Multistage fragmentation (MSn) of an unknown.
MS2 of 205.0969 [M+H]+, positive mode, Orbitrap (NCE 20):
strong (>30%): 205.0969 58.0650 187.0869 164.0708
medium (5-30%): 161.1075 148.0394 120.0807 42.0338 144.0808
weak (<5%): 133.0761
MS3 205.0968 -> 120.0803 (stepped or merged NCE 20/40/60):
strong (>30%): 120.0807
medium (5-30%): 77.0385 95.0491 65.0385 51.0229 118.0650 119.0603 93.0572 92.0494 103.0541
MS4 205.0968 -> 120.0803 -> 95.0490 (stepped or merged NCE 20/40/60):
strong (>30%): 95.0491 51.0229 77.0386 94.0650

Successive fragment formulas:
C11H13N2O2+ -(C3H3NO2)-> C8H10N+
{"formula": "C11H12N2O2", "smiles": "CC1=NN(c2ccc(C(=O)O)cc2)CC1"}
